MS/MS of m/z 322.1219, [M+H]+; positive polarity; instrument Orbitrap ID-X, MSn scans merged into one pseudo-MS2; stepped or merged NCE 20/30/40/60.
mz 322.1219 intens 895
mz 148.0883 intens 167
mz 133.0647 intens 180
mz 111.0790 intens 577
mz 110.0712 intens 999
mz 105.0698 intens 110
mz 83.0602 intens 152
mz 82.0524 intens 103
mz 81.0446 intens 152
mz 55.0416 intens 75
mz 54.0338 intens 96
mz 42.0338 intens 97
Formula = C15H19N3O3S
Fragments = 148.0883 C10H12O+; 133.0647 C9H9O+; 111.0790 C5H9N3+; 110.0712 C5H8N3+; 81.0446 C4H5N2+
Smiles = Cn1ccc(N(C)S(=O)(=O)c2ccc3c(c2)CC(C)(C)O3)n1
